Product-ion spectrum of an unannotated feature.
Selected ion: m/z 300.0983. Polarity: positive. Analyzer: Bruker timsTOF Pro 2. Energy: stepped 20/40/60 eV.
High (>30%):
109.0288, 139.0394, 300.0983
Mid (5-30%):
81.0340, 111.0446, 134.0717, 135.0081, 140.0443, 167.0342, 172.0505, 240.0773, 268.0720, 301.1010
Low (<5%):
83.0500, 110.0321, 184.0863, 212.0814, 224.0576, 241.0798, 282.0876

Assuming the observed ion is [M+H]+, M is 300.0983 - 1.0073 = 299.0910 Da.
Against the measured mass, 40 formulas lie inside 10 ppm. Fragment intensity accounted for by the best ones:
C15H13N3O4 +1.4 ppm, 89%
C12H14FN3O5 -2.4 ppm, 72%
C10H14ClN7O2 +4.3 ppm, 78%
C9H14N7O3P +4.8 ppm, 83%
C10H13F4N3O3 +5.7 ppm, 73%
Fragment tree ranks C15H13N3O4 first (+1.4 ppm, RDBE 11).
With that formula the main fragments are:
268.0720 C14H10N3O3+, loss of methanol (CH4O)
240.0773 C13H10N3O2+, loss of C2H4O2
167.0342 C8H7O4+, loss of C7H7N3
139.0394 C7H7O3+, loss of C8H7N3O
135.0081 C7H3O3+, loss of C8H11N3O
134.0717 C7H8N3+, loss of C8H6O4
111.0446 C6H7O2+, loss of C9H7N3O2
109.0288 C6H5O2+, loss of C9H9N3O2
81.0340 C5H5O+, loss of C10H9N3O3
Structural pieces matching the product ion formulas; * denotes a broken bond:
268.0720 *C(=O)Cc1occc1C(=O)Nc1ccc2[nH]ncc2c1
240.0773 *Cc1occc1C(=O)Nc1ccc2[nH]ncc2c1
167.0342 *C(=O)c1ccoc1CC(=O)OC
139.0394 *c1ccoc1CC(=O)OC
The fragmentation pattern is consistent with c12ccc(NC(=O)c3ccoc3CC(=O)OC)cc1cn[nH]2, formula C15H13N3O4.
